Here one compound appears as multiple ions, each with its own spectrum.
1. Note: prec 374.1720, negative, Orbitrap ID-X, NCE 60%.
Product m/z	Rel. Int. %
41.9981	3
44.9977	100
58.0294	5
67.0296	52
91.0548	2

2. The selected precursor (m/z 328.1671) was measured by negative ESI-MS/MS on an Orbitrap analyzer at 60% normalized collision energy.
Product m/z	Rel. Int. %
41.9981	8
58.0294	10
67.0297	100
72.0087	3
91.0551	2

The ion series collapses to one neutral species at 329.1738 from 374.1720 as [M+HCOO]-; 329.1744 from 328.1671 as [M-H]-.
- Molecular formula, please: C18H23N3O3
- Interpreted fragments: from the [M-H]- precursor, 72.0087 C2H2NO2-, 67.0297 C3H3N2-, 58.0294 C2H4NO-, 41.9981 CNO-
- Can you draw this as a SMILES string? O=C(COCc1ccccc1)NC1CC(Cn2ccnc2)CC1O
